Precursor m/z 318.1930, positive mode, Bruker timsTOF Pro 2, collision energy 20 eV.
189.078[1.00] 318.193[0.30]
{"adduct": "[M+H]+", "formula": "C16H23N5O2", "precursor_ion": "C16H24N5O2+", "groups": "amide; morpholine; pyrazole", "smiles": "c1c(-c2nn(C)cc2C(=O)N2CCOC(C(C)C)C2)cnn1C", "name": "1,1'-dimethyl-4-[2-(propan-2-yl)morpholine-4-carbonyl]-1H,1'H-3,4'-bipyrazole"}
